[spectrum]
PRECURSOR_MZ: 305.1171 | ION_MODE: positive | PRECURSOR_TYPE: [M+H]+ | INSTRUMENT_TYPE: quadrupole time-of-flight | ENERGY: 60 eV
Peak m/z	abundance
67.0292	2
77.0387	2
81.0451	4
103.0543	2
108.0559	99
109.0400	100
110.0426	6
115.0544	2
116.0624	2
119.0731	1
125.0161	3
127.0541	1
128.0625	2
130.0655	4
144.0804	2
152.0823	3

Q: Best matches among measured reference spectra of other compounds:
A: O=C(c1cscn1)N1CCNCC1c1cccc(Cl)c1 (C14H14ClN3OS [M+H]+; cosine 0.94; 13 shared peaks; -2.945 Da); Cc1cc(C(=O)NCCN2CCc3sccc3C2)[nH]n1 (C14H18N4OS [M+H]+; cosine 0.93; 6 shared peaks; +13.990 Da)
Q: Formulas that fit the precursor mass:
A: C15H17ClN4O (+2.4 ppm), C8H19F2N4O4P (-4.5 ppm), C16H12N6O (+8.4 ppm), C10H19F3N2O3S (+9.8 ppm); 52 CHNOPSFCl formulas within 10 ppm
Q: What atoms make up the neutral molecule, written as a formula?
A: C15H17ClN4O
Q: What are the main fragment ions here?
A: 152.0823 C7H10N3O+, 130.0655 C9H8N+, 125.0161 C7H6Cl+, 109.0400 C5H5N2O+, 108.0559 C5H6N3+, 81.0451 C4H5N2+
Q: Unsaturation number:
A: 9
Q: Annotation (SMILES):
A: Cc1cc(C(=O)N2CCNC(c3cccc(Cl)c3)C2)[nH]n1
